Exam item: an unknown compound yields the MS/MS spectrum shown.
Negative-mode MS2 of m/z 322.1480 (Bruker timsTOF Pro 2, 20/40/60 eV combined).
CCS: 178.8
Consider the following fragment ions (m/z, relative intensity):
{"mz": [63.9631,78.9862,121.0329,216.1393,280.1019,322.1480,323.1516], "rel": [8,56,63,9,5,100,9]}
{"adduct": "[M-H]-", "formula": "C17H25NO3S", "smiles": "Cc1cccc(C2(NC(=O)CS(=O)(=O)C(C)C)CCCC2)c1"}
